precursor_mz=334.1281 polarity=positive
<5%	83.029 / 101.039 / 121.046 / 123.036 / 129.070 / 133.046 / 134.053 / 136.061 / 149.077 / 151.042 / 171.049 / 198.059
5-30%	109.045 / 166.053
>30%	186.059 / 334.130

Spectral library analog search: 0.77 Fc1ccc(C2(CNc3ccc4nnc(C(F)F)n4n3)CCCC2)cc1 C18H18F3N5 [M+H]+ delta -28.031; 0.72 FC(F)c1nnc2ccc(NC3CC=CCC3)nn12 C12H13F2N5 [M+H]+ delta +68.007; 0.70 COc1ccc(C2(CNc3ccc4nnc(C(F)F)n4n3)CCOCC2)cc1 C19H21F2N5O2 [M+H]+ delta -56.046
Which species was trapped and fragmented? [M+H]+
Elemental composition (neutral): C16H14F3N5
Give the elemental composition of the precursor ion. C16H15F3N5+
Product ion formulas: 186.059 C6H6F2N5+, 166.053 C6H5FN5+, 149.077 C10H10F+, 121.046 C8H6F+, 109.045 C7H6F+
Elucidated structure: Fc1cccc(C2(CNc3ccc4nnc(C(F)F)n4n3)CC2)c1
Instrument: Bruker timsTOF Pro 2
Energy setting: 20/40/60 eV combined
CCS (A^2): 173.3
